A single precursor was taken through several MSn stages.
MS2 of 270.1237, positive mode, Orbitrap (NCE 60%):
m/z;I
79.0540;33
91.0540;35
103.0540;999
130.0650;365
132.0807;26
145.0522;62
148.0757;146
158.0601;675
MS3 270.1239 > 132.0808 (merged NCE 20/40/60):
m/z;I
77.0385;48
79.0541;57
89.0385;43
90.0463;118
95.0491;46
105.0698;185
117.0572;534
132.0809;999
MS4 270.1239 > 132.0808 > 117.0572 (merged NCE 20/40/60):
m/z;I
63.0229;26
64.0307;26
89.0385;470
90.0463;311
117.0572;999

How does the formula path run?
C15H16N3O2+ -(C6H6N2O2)-> C9H10N+ -(CH3)-> C8H7N+
adduct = [M+H]+
formula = C15H15N3O2
smiles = Cc1ccc2[nH]c(C(=O)NCc3cc(C)on3)cc2c1
